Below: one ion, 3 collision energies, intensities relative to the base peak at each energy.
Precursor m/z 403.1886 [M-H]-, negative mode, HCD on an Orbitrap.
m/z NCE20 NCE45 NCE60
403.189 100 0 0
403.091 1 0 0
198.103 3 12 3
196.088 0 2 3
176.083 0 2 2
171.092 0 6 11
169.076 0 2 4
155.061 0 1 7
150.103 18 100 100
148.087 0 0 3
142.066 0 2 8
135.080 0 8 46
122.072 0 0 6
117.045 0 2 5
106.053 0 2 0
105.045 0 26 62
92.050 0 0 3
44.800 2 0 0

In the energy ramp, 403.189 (C22H23N6O2-) starts as the base peak and 150.103 (C8H12N3-) ends as it.
Fragment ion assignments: 198.103 C12H12N3-; 171.092 C11H11N2-; 150.103 C8H12N3-; 135.080 C7H9N3-; 105.045 C6H5N2-
Determine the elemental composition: C22H24N6O2
SMILES: Cn1nc2c(c1NC(=O)C(=O)N1CCc3c(cnn3-c3ccccc3)C1)CCCC2
